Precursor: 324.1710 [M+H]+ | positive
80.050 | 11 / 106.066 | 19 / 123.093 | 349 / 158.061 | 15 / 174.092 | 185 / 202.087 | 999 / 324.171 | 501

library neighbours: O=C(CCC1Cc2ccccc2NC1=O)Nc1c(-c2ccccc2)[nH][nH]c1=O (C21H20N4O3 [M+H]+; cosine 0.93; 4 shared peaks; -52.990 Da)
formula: C19H21N3O2
fragments: 202.087 C12H12NO2+; 174.092 C11H12NO+; 123.093 C7H11N2+
smiles: CC(NC(=O)CCC1Cc2ccccc2NC1=O)c1ccncc1
instrument: Bruker timsTOF Pro 2
collision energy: 20 eV
ccs: 183.0
